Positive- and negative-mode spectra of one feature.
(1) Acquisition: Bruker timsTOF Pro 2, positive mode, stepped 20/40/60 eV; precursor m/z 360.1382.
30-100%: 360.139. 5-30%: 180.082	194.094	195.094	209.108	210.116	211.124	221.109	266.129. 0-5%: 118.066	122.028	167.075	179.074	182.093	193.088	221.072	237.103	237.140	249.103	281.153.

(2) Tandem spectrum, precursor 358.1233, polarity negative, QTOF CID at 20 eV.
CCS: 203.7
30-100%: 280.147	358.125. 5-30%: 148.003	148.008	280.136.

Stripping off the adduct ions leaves 359.1309 from 360.1382 as [M+H]+; 359.1306 from 358.1233 as [M-H]-.
Chemical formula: C18H21N3O3S. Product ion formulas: from the [M+H]+ precursor, 266.129 C16H16N3O+, 221.109 C15H13N2+, 211.124 C14H15N2+, 209.108 C14H13N2+, 180.082 C13H10N+. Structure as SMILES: CC(NS(C)(=O)=O)C(=O)Nc1ccc(N2CCc3ccccc32)cc1.
